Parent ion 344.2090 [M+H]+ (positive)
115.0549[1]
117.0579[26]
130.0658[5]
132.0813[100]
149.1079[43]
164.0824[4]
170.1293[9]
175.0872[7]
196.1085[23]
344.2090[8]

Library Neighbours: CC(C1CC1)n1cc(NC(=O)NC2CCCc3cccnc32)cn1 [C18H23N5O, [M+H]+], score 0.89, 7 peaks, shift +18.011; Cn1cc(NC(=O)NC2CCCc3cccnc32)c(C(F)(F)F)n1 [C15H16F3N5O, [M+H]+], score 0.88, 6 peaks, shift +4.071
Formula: C18H25N5O2
Fragments: 196.1085 C9H14N3O2+, 175.0872 C10H11N2O+, 170.1293 C8H16N3O+, 164.0824 C8H10N3O+, 149.1079 C9H13N2+, 132.0813 C9H10N+, 130.0658 C9H8N+, 117.0579 C8H7N+
Smiles: COCCn1nc(C)c(NC(=O)NC2CCCc3cccnc32)c1C
Instrument: Bruker timsTOF Pro 2
Collision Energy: stepped 20/40/60 eV
Ccs: 184.2
